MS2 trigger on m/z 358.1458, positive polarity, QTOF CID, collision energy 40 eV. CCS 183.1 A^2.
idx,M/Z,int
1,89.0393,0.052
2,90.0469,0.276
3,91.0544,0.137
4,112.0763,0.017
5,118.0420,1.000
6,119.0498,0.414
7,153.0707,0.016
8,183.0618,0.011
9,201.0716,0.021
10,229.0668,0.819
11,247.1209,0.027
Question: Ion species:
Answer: [M+H]+
Question: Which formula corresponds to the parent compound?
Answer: C20H20FNO4
Question: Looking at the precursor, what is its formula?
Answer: C20H21FNO4+
Question: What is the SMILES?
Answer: O=C(O)C1CCN(C(=O)c2cccc(COc3cccc(F)c3)c2)CC1
